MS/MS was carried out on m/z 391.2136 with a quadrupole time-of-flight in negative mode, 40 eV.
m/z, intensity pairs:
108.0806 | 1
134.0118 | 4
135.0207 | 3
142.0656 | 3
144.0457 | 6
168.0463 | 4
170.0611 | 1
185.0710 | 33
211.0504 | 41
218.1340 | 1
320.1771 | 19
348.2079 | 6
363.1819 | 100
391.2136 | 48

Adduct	[M-H]-
Formula	C23H28N4O2
Smiles	O=C(Nc1ccnc(Oc2ccccc2)c1)N1CCC2C(CCCN2C2CC2)C1
